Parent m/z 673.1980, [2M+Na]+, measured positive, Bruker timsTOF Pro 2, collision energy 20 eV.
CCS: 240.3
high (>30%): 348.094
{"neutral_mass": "325.1038", "formula": "C15H14F3N3O2"}
